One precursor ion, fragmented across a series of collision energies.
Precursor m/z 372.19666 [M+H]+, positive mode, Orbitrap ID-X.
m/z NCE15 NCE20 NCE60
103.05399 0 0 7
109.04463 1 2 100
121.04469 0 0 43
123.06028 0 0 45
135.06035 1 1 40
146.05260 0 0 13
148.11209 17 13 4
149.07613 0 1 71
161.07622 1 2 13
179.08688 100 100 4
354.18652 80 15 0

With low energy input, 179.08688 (C11H12FO+) is the prominent product ion; with high energy input, 109.04463 (C7H6F+) is.
Formula	C22H26FNO3
Smiles	Cc1cc(C)cc(C(O)CNC(=O)C2(c3ccc(F)cc3)CCOCC2)c1
